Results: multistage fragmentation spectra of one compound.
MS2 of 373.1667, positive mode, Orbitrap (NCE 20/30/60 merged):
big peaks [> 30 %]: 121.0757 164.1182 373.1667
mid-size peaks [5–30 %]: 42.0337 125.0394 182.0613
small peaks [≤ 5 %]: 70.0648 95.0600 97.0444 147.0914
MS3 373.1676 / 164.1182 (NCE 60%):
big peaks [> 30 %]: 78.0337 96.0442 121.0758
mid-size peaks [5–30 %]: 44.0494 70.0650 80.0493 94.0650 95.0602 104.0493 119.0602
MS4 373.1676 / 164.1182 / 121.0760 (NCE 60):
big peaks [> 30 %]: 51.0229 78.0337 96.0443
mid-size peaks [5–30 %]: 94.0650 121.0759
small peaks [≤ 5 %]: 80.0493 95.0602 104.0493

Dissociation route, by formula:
C19H22FN4O3+, minus C10H8FNO3 gives C9H14N3+, minus C2H5N gives C7H9N2+
Adduct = [M+H]+
Formula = C19H21FN4O3
Smiles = O=C(COc1ccc(F)cc1)NCC(=O)N1CCN(c2ccccn2)CC1
Name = 2-(4-FLUOROPHENOXY)-N-{2-OXO-2-[4-(PYRIDIN-2-YL)PIPERAZIN-1-YL]ETHYL}ACETAMIDE
